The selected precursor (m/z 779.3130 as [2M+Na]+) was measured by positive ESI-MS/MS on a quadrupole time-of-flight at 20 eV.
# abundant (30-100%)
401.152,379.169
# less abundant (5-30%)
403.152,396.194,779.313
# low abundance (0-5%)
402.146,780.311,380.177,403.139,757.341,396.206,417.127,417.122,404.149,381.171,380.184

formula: C19H26N2O4S
